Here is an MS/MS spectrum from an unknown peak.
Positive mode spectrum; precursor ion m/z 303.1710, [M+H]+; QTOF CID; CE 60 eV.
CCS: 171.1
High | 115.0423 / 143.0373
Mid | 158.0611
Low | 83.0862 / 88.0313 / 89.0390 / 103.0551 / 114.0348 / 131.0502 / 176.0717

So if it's [M+H]+, the molecule itself is 303.1710 - 1.0073 = 302.1637 Da.
Filtering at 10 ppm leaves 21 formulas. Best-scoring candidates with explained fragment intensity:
C17H22N2O3 +2.3 ppm, 100%
C12H23ClN6O +5.1 ppm, 60%
C11H23N6O2P +5.7 ppm, 80%
C10H19FN8O2 +7.4 ppm, 80%
C12H20F2N6O -9.7 ppm, 80%
Consensus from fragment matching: C17H22N2O3 (+2.3 ppm error, RDBE 8).
Observed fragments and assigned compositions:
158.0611 C10H8NO+, loss of C7H15NO2
143.0373 C9H5NO+, loss of C8H18NO2
115.0423 C8H5N+, loss of C9H18NO3
Substructure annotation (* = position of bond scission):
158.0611 *c1cc2ccccc2c(OC)n1
143.0373 *Oc1nc(*)cc2ccccc12
Formula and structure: C17H22N2O3; COc1nc(C(=O)NC(C)(C)C(C)(C)O)cc2ccccc12
